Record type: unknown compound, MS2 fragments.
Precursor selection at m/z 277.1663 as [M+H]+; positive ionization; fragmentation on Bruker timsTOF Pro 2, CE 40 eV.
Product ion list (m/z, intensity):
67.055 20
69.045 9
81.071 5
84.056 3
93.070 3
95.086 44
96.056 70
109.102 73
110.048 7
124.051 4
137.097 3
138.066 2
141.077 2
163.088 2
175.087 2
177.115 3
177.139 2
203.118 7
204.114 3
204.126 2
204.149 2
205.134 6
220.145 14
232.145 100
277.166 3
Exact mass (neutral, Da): 276.1586. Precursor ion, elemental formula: C14H21N4O2+. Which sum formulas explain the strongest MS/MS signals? 232.145 C13H18N3O+, 109.102 C8H13+, 96.056 C4H6N3+, 95.086 C7H11+, 67.055 C5H7+. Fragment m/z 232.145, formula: C13H18N3O+. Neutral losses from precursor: CH3NO (formamide (or NH3 + CO)) to 232.145. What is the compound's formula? C14H20N4O2. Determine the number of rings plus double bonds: 7. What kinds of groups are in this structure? amide; pyrazole. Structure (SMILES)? O=C(N)Cn1cc(NC(=O)CC2CC3CCC2C3)cn1.
